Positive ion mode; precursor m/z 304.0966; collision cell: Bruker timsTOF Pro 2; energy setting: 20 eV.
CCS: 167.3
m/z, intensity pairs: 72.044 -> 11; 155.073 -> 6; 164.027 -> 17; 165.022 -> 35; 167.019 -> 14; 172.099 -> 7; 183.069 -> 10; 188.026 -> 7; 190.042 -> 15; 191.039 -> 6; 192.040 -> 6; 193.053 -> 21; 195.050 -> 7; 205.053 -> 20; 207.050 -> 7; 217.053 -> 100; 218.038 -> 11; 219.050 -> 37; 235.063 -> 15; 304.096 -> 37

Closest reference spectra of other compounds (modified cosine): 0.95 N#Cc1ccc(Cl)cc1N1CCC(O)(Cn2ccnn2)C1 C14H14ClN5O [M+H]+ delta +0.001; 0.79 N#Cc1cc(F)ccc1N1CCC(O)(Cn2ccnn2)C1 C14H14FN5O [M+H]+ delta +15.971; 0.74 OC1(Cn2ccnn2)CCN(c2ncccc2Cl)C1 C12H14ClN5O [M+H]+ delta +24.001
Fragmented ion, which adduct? [M+H]+
Possible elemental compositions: C14H14ClN5O (+2.1 ppm), C14H22ClNS2 (+3.6 ppm), C13H19Cl2N3O (-3.9 ppm), C12H10FN7O2 (+4.4 ppm), C9H11F6N5 (-8.4 ppm); 55 CHNOPSFCl formulas within 10 ppm
Give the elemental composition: C14H14ClN5O
Rings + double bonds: 10
Enter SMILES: N#Cc1cc(Cl)ccc1N1CCC(O)(Cn2ccnn2)C1
